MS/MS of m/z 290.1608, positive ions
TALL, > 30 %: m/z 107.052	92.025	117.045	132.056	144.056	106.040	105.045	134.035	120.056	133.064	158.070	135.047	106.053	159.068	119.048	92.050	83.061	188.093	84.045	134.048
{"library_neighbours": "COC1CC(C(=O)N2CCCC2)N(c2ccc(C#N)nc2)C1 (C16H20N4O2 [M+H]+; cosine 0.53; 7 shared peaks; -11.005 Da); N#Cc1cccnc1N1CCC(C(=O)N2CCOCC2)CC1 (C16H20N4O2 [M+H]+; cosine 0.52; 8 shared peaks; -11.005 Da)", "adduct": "[M+H]+", "candidate_formulas": "C14H19N5O2 (-1.2 ppm), C9H20ClN9 (+1.7 ppm), C13H23NO6 (+3.4 ppm), C9H22F3N5S (-4.4 ppm), C14H24FNO2S (+8.1 ppm); 13 CHNOPSFCl formulas within 10 ppm", "formula": "C14H19N5O2", "fragments": "144.056 C8H6N3+; 132.056 C7H6N3+; 106.040 C5H4N3+; 105.045 C6H5N2+; 92.025 C4H2N3+", "smiles": "COC1CN(c2cncc(-n3ccnc3C)n2)CC1OC", "name": "2-[(3R,4S)-3,4-dimethoxypyrrolidin-1-yl]-6-(2-methyl-1H-imidazol-1-yl)pyrazine", "instrument": "Bruker timsTOF Pro 2", "collision_energy": "60 eV", "ccs": "172.9"}
